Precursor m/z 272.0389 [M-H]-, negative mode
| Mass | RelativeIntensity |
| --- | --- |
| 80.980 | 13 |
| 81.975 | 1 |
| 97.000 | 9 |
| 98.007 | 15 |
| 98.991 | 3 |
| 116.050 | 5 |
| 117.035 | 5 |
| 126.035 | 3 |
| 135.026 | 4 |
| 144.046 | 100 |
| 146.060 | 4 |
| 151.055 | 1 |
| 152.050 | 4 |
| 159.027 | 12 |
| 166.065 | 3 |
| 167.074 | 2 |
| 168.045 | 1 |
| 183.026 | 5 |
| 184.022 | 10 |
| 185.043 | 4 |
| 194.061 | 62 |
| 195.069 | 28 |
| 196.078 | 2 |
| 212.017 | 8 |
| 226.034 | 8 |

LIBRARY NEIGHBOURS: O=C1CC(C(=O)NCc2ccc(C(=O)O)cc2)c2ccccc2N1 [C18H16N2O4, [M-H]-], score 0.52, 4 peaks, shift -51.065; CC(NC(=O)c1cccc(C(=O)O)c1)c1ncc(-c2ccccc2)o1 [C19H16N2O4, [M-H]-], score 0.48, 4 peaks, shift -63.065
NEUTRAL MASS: 273.0460
CANDIDATE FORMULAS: C14H11NO3S (+0.8 ppm), C10H10F2N3O2P (-6.2 ppm), C7H16NO6PS (+9.5 ppm), C12H10F3NOS (+9.7 ppm); 35 CHNOPSFCl formulas within 10 ppm
FORMULA: C14H11NO3S
PRECURSOR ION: C14H10NO3S-
RDBE: 10
SMILES: O=C(O)c1csc(NC(=O)C2Cc3ccccc32)c1
NAME: 5-{bicyclo[4.2.0]octa-1,3,5-triene-7-amido}thiophene-3-carboxylic acid
INSTRUMENT: Bruker timsTOF Pro 2
COLLISION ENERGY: 40 eV
CCS: 163.9
